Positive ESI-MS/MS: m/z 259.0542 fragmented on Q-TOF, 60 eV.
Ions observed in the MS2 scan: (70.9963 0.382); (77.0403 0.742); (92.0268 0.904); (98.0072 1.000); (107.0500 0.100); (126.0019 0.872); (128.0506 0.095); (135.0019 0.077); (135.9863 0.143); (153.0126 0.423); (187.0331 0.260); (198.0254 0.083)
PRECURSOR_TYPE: [M+H]+
From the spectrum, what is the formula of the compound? C13H10N2O2S
Q: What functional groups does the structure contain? methoxy, benzene ring, thiophene, pyrimidine
Proposed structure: COc1cccc(Oc2ncnc3ccsc23)c1
Identify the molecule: 4-(3-methoxyphenoxy)thieno[3,2-d]pyrimidine
